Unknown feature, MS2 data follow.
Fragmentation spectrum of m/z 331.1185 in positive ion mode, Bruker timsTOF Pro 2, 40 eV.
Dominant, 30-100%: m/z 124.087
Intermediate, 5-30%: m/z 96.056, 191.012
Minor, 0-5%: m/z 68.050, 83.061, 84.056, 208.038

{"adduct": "[M+H]+", "formula": "C14H14F4N4O", "smiles": "CCC(NC(=O)c1cc(C(F)(F)F)ccc1F)c1nc(C)n[nH]1"}
